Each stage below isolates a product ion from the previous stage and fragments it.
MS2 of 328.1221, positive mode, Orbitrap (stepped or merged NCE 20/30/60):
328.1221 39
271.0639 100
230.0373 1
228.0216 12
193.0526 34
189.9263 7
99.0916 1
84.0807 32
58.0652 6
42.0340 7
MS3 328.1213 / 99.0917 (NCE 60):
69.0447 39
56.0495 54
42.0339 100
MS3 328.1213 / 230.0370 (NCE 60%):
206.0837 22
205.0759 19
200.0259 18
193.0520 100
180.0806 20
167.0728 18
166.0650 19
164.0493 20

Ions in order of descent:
C18H19ClN3O+, minus C13H8ClNO gives C5H11N2+
C18H19ClN3O+, minus C5H10N2 gives C13H9ClNO+
ADDUCT: [M+H]+
FORMULA: C18H18ClN3O
SMILES: CN1CCN(C2=Nc3ccccc3Oc3ccc(Cl)cc32)CC1
NAME: loxapine
